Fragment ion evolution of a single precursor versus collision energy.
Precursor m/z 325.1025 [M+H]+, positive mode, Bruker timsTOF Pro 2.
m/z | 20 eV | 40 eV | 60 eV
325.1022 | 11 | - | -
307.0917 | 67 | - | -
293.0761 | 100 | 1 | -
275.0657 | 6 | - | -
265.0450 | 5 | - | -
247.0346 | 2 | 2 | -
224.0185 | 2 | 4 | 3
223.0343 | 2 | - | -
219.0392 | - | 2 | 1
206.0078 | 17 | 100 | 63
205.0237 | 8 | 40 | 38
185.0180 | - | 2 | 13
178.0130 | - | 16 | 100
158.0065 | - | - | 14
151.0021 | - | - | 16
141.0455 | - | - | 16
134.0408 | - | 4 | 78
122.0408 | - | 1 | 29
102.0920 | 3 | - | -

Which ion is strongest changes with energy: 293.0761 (C14H14FN2O2S+) at the low end, 178.0130 (C9H5FNS+) at the high end.
Q: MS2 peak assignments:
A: 307.0917 C15H16FN2O2S+, 293.0761 C14H14FN2O2S+, 206.0078 C10H5FNOS+, 205.0237 C10H6FN2S+, 178.0130 C9H5FNS+
Q: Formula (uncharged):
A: C15H17FN2O3S
Q: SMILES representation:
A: c1(C(=O)NC(CO)CCOC)csc(-c2ccccc2F)n1
